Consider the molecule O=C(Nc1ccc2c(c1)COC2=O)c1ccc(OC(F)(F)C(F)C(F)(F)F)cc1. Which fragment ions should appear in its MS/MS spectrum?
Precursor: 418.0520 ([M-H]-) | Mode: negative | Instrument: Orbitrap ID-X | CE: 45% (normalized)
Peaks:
```text
41.9979 (12) CNO-
120.0445 (42) C7H6NO-
130.0288 (21)
146.0234 (20)
146.9862 (95) C3F5O-
174.0182 (100)
266.0439 (22)
418.0498 (28) C18H10F6NO4-
```
